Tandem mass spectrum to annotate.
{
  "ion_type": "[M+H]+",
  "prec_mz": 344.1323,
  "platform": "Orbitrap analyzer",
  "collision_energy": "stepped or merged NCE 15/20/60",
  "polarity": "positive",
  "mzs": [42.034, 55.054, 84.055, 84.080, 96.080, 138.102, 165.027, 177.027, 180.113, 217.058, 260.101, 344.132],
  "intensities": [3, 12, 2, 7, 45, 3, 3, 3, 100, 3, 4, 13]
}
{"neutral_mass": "343.1256", "fragments": "260.101 C11H13F3N3O+; 180.113 C9H14N3O+; 96.080 C6H10N+; 84.080 C5H10N+; 55.054 C4H7+", "formula": "C14H16F3N5O2", "smiles": "Cc1nc(CN2CCC(Oc3nccc(C(F)(F)F)n3)CC2)no1"}
